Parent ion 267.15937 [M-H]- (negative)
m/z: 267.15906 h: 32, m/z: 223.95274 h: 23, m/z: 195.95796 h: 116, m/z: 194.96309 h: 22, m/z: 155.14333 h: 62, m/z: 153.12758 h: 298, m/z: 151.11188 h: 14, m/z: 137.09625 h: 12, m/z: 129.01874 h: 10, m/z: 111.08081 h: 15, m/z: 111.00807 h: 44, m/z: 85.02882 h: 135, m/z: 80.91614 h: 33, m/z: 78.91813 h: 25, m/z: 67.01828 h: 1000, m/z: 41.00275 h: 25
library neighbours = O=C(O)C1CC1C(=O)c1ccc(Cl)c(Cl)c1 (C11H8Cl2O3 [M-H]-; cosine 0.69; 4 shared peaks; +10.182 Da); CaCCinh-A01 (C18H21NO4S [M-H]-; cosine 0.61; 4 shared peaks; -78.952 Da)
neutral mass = 268.1675
formula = C15H24O4
fragments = 155.14333 C10H19O-; 153.12758 C10H17O-; 111.00807 C5H3O3-; 85.02882 C4H5O2-; 67.01828 C4H3O-
smiles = CC1CCC(C(C)C)C(OC(=O)C2CC2C(=O)O)C1
instrument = Orbitrap ID-X
collision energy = 45% (normalized)
